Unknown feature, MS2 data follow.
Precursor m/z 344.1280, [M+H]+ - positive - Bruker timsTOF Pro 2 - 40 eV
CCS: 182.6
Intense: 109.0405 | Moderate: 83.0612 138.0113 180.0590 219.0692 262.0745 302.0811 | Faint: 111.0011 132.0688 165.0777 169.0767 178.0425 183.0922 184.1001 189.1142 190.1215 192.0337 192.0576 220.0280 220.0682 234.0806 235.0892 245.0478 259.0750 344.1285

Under [M+H]+, neutral M equals 344.1280 - 1.0073 = 343.1207 Da.
Mass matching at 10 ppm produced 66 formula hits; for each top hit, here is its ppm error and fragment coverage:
C14H21N3O5S +1.5 ppm, 97%
C17H18ClN5O +2.1 ppm, 100%
C16H18N5O2P +2.7 ppm, 99%
C15H14FN7O2 +4.1 ppm, 99%
C15H22FN3OS2 +5.5 ppm, 98%
Explained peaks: C17H18ClN5O ties C16H18N5O2P. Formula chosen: C17H18ClN5O (+2.1 ppm, RDBE 11).
Identify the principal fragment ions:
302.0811 C14H13ClN5O+, loss of propene (C3H6)
262.0745 C13H13ClN3O+, loss of C4H6N2
220.0280 C10H7ClN3O+, loss of C7H12N2
219.0692 C12H12ClN2+, loss of C5H7N3O
192.0337 C9H7ClN3+, loss of C8H12N2O
109.0405 C5H5N2O+, loss of C12H14ClN3
83.0612 C4H7N2+, loss of C13H12ClN3O
Candidate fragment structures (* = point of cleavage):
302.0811 *c1c(NC(=O)c2ccnn2C)cnn1-c1ccccc1Cl
262.0745 *C(=O)Nc1cnn(-c2ccccc2Cl)c1C(C)C
220.0280 *C(=O)Nc1cnn(-c2ccccc2Cl)c1*
219.0692 *c1cnn(-c2ccccc2Cl)c1C(C)C
What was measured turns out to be c1(Cl)ccccc1-n1ncc(NC(=O)c2ccnn2C)c1C(C)C, i.e. C17H18ClN5O.
